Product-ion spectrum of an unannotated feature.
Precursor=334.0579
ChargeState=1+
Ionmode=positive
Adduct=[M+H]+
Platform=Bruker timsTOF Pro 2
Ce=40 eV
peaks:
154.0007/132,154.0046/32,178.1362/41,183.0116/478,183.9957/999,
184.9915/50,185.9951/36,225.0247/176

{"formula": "C13H11ClF3N3O2", "smiles": "Cc1nc(C(NC(=O)C(C)(F)F)c2ccc(Cl)c(F)c2)no1"}
